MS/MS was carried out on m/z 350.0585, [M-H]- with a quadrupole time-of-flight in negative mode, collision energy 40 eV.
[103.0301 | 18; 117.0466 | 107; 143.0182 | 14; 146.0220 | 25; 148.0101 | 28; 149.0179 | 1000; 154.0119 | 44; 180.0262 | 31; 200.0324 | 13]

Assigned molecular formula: C16H12F3N3OS. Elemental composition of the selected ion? C16H11F3N3OS-. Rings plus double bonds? 11. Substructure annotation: amide, thioether, benzene ring, pyridine, imidazole, aryl fluoride. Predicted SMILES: CC(Sc1ncc2ccccn12)C(=O)Nc1ccc(F)c(F)c1F.
